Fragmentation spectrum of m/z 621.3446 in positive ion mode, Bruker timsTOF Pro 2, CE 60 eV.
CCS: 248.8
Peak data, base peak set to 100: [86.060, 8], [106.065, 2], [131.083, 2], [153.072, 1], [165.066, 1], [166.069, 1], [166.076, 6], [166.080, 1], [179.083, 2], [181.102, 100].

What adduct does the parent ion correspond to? [2M+H]+
Monoisotopic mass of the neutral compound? 310.1681
Which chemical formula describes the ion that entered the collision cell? C38H45N4O4+
Assign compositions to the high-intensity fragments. 181.102 C14H13+, 166.076 C13H10+, 86.060 C4H8NO+
Any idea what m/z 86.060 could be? C4H8NO+
Candidate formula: C19H22N2O2
Unsaturation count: 10
Key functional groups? amide, secondary amine, benzene ring, morpholine
Can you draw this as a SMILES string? O1CCNC(C(=O)NC(C)c2ccc(-c3ccccc3)cc2)C1
